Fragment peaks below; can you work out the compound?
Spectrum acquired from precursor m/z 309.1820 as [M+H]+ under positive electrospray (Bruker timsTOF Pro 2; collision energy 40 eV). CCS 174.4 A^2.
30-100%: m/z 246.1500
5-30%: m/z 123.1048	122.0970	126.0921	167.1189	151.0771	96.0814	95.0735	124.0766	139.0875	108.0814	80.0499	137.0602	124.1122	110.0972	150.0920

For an [M+H]+ ion, the uncharged species has mass 309.1820 - 1.0073 = 308.1747 Da.
Q: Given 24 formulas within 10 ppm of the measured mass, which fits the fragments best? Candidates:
C9H24N8O2S +1.4 ppm, 95%
C16H24N2O4 +3.6 ppm, 100%
C14H21FN6O -4.4 ppm, 91%
C9H21FN8O3 +8.6 ppm, 95%
C16H24N2O4 was retained as the molecular formula: +3.6 ppm, RDBE 6, best fragment agreement.
Going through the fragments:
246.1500 C15H20NO2+, loss of CH5NO2
167.1189 C9H15N2O+, loss of C7H10O3
151.0771 C9H11O2+, loss of C7H14N2O2
126.0921 C7H12NO+, loss of C9H13NO3
123.1048 C8H13N+, loss of C8H12NO4
122.0970 C8H12N+, loss of C8H13NO4
96.0814 C6H10N+, loss of C10H15NO4
Pieces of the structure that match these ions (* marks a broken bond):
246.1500 *CC1(*)CCCN(CCOc2cccc(OC)c2)C1
167.1189 *CCN1CCCC(*)(CC(N)=O)C1
151.0771 *CCOc1cccc(OC)c1
ID: COc1cccc(OCCN2CCCC(O)(CC(N)=O)C2)c1  FORMULA: C16H24N2O4
